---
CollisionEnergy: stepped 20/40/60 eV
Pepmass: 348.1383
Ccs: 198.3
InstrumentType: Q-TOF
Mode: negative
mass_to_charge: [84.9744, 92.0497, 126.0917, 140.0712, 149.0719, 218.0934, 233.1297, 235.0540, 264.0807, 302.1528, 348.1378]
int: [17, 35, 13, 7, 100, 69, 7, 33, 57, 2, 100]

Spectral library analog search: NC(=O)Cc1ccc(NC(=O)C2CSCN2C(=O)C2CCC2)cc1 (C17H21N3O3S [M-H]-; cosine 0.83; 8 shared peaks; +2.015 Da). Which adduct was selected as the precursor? [M-H]-. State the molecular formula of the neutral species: C17H23N3O3S. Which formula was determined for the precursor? C17H22N3O3S-. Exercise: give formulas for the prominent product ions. 264.0807 C12H14N3O2S-, 218.0934 C11H12N3O2-, 149.0719 C8H9N2O-. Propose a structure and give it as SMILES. CCC(C)C(=O)N1CSCC1C(=O)Nc1ccc(C(=O)NC)cc1.
